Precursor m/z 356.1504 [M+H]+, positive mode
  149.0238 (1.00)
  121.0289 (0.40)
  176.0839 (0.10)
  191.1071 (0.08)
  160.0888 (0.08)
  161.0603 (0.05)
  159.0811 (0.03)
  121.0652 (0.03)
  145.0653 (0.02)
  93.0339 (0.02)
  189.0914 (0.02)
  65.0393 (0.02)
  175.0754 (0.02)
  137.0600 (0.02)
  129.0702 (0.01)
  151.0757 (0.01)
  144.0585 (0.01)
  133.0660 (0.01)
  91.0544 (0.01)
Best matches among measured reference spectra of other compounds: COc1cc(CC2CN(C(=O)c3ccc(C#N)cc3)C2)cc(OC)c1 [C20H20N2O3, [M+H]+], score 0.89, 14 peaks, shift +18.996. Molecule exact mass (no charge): 355.1420. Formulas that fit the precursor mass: C16H17F4N5 (+3.1 ppm), C20H21NO5 (+3.2 ppm), C17H25NO5S (-6.3 ppm), C13H21F4N5S (-6.4 ppm); 60 CHNOPSFCl formulas within 10 ppm. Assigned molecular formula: C20H21NO5. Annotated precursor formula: C20H22NO5+. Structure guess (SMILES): COc1cc(CC2CN(C(=O)c3cccc(C(=O)O)c3)C2)cc(OC)c1. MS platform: Bruker timsTOF Pro 2. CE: 40 eV. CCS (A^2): 178.9.
